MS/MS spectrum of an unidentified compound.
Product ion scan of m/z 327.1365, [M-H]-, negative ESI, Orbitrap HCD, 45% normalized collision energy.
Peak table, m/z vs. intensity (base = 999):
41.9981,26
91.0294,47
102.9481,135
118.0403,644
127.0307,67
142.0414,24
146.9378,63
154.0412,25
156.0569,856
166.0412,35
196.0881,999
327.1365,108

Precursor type [M-H]-; M(neutral) = 327.1365 + 1.0073 = 328.1438 Da.
The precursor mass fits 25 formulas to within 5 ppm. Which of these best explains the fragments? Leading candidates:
C19H16N6 +0.4 ppm, 69%
C16H17FN6O -3.1 ppm, 93%
C8H19ClF2N10 -4.0 ppm, 88%
C16H17FN6O accounts for m/z 41.9981 as CNO-, something the runner-up C8H19ClF2N10 cannot do.
The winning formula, C16H17FN6O, shows a -3.1 ppm deviation and RDBE 11.
Proposed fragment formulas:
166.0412 C10H4N3-, loss of C6H12FN3O
156.0569 C9H6N3-, loss of C7H10FN3O
127.0307 C8H3N2-, loss of C8H13FN4O
Proposed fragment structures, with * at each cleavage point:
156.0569 *C1CN(c2ccc(C#N)cn2)C1
The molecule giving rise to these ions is Cc1nc(N(C)CC2CN(c3ccc(C#N)cn3)C2)[nH]c(=O)c1F (C16H17FN6O).
